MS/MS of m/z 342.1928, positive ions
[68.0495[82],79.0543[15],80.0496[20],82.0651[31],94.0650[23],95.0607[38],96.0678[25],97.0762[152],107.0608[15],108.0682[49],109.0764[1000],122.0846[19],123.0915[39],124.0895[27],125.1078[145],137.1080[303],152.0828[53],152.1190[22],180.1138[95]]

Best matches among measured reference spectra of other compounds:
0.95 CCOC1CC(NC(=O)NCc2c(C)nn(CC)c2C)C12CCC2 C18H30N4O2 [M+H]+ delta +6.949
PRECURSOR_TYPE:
[M+H]+
Candidate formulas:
C18H23N5O2 (+1.0 ppm), C13H26F3N5S (-1.7 ppm), C13H24ClN9 (+3.5 ppm); 32 CHNOPSFCl formulas within 10 ppm
Neutral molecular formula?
C18H23N5O2
RDB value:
10
Report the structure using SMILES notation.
CCn1nc(C)c(CNC(=O)NCCOc2ccc(C#N)cc2)c1C
Which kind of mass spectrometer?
Bruker timsTOF Pro 2
Collision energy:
60 eV
Collision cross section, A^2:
170.5
